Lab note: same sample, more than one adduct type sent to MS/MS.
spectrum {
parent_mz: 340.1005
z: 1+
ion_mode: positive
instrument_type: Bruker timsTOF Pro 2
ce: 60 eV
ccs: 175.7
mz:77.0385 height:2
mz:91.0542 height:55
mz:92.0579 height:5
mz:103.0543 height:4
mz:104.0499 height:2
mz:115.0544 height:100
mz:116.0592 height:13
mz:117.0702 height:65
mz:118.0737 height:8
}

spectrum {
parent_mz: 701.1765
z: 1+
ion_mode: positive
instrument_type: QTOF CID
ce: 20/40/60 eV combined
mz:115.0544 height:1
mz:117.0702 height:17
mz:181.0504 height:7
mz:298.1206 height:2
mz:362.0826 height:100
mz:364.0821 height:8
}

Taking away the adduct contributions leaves 339.0932 from 340.1005 as [M+H]+, 339.0936 from 701.1765 as [2M+Na]+.
FORMULA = C19H17NO3S
FRAGMENTS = from the [M+H]+ precursor, 117.0702 C9H9+; 115.0544 C9H7+; 103.0543 C8H7+; 91.0542 C7H7+
SMILES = O=S(=O)(CC=Cc1ccccc1)Cc1coc(-c2ccccc2)n1
